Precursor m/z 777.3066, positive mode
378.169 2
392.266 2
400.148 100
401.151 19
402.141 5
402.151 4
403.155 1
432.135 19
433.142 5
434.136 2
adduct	[2M+Na]+
formula	C19H24FN3O2S
instrument	Bruker timsTOF Pro 2
collision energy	20 eV
ccs	274.9
